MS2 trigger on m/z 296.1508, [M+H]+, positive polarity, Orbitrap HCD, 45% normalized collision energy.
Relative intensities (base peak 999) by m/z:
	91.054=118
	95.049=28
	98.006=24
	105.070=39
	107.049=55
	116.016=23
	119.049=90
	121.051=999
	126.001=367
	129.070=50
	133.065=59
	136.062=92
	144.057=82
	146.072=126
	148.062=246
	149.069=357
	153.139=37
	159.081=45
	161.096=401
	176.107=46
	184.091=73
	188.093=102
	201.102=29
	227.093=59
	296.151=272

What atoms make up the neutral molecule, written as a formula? C16H17N5O
Putative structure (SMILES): COc1ccc(C2CCCN2c2ccc3nncn3n2)cc1
